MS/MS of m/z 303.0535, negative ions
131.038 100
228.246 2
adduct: [M-H]-
formula: C15H13ClN2O3
name: 1-(4-chloro-1-methyl-1H-pyrrole-2-carbonyl)-2,3-dihydro-1H-indole-3-carboxylic acid
smiles: Cn1cc(Cl)cc1C(=O)N1CC(C(=O)O)c2ccccc21
instrument: Bruker timsTOF Pro 2
collision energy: 60 eV
ccs: 253.9
